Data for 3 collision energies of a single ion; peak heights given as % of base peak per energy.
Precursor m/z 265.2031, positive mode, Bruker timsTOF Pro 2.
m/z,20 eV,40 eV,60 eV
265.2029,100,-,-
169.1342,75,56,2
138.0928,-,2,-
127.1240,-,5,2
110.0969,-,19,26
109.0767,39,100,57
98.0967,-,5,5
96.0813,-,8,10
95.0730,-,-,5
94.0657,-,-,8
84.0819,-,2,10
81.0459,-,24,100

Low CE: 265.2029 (C14H25N4O+) most intense. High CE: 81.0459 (C4H5N2+) most intense.
Adduct	[M+H]+
Fragments	169.1342 C9H17N2O+; 110.0969 C7H12N+; 109.0767 C6H9N2+; 96.0813 C6H10N+; 81.0459 C4H5N2+
Formula	C14H24N4O
Smiles	CCn1ccnc1CN1CCCC(CNC(C)=O)C1
